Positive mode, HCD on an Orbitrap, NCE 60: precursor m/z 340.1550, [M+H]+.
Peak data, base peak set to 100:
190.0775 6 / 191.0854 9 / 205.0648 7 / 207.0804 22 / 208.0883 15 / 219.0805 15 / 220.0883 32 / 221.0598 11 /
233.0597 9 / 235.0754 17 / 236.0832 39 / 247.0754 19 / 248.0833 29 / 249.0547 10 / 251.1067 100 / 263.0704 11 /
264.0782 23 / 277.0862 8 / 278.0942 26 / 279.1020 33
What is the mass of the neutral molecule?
339.1471
Which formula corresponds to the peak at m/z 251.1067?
C17H15O2+
Formula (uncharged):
C20H21NO4
Double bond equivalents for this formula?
11
Notes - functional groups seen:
methoxy; tertiary amine; benzene ring
Connectivity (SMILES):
COc1cc2c(cc1OC)-c1c3c(cc4c1C(C2)N(C)CC4)OCO3
Chemical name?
L-dicentrine
Known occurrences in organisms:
Stephania pierrei, Stephania abyssinica, Ocotea leucoxylon and 24 more
